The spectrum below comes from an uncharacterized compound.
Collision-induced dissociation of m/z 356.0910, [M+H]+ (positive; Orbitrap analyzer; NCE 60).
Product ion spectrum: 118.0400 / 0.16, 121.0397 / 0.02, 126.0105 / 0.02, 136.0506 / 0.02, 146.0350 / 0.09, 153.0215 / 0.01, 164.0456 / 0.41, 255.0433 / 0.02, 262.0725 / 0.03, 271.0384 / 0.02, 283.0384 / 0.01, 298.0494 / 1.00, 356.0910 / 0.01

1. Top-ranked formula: C17H14ClN5O2
2. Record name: 2-(4-chlorophenyl)-7-(3-hydroxypropyl)pyrido[3,4-e][1,2,4]triazolo[1,5-a]pyrimidin-6(7H)-one
3. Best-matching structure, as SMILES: O=c1c2cnc3nc(-c4ccc(Cl)cc4)nn3c2ccn1CCCO
